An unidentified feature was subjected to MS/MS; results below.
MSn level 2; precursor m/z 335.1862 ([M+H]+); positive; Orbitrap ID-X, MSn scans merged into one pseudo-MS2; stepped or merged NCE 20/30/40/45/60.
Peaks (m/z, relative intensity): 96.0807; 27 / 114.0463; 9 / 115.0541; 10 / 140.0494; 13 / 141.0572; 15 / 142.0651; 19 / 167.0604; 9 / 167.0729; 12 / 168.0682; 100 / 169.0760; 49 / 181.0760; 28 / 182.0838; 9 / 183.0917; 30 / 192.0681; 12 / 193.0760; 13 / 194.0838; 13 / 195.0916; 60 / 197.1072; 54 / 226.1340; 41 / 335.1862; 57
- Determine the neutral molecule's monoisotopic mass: 334.1794
- Parent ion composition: C20H23N4O+
- Fragment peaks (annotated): 197.1072 C13H13N2+; 195.0916 C13H11N2+; 168.0682 C11H8N2+
- Loss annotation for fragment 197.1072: C7H10N2O
- Best-fit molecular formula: C20H22N4O
- How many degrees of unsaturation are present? 12
- What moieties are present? tertiary amine; pyridine; piperidine
- Top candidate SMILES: C1CN(Cc2cc(C3CC3)on2)CCC1c1ccc2cccnc2n1
